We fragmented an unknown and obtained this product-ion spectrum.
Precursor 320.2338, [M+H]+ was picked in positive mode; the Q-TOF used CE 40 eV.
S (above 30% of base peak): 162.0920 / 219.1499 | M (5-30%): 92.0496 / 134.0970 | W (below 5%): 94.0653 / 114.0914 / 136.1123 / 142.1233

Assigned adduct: [M+H]+. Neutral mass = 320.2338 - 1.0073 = 319.2265 Da.
Formula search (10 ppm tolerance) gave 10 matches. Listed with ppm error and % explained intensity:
C18H29N3O2 +1.7 ppm, 100%
C13H30ClN7 +4.4 ppm, 84%
C13H27F2N7 -9.6 ppm, 61%
Of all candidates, C18H29N3O2 explains the product ions best (+1.7 ppm, RDBE 6).
Taking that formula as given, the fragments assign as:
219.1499 C13H19N2O+, loss of C5H11NO
162.0920 C10H12NO+, loss of C8H18N2O
134.0970 C9H12N+, loss of C9H18N2O2
92.0496 C6H6N+, loss of C12H24N2O2
Substructures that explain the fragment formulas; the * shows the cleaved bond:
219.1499 *CCCNC(=O)c1cccc(NC(C)C)c1
162.0920 *C(=O)c1cccc(NC(C)C)c1
134.0970 *c1cccc(NC(C)C)c1
92.0496 *Nc1cccc(*)c1
Confirmed: c1cc(NC(C)C)cc(C(=O)NCCCN2CCC(O)CC2)c1 (C18H29N3O2).
Positional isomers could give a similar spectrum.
